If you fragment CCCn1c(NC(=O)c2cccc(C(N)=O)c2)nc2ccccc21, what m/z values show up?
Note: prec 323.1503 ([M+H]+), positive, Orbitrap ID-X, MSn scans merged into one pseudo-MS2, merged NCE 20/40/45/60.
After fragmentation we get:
s > 30 %:
65.0386 75.0229 [C6H3+] 92.0494 [C6H6N+] 120.0444 [C7H6NO+] 148.0393 [C8H6NO2+] 323.1505 [C18H19N4O2+]
m 5–30 %:
93.0335 103.0178 [C7H3O+] 111.0440 138.0550
w ≤ 5 %:
44.0131 [CH2NO+] 51.0230 95.0491 110.0600 121.0396 135.0553 [C7H7N2O+] 177.1023
